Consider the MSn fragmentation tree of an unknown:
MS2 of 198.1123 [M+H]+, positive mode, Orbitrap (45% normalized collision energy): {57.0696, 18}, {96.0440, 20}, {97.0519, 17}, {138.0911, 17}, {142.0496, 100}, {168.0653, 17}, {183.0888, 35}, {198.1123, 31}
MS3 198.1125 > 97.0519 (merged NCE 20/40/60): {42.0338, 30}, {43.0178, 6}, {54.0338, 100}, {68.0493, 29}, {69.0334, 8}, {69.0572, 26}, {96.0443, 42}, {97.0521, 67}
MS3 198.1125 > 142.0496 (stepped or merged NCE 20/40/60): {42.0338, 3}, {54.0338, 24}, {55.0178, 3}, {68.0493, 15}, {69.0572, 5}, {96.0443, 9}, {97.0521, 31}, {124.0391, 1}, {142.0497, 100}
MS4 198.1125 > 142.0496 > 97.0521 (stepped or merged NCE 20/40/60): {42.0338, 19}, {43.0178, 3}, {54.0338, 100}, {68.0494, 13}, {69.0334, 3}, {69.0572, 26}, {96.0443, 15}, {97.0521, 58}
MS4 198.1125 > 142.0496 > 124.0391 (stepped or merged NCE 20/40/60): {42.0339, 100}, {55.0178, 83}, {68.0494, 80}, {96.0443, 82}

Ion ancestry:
C10H16NO3+ -(C5H9O2)-> C5H7NO+
C10H16NO3+ -(C4H8)-> C6H8NO3+ -(CHO2)-> C5H7NO+
C10H16NO3+ -(C4H8)-> C6H8NO3+ -(H2O)-> C6H6NO2+
formula	C10H15NO3
smiles	Cc1nc(C(C)(C)C)oc1CC(=O)O
name	2-(2-tert-butyl-4-methyl-1,3-oxazol-5-yl)acetic acid
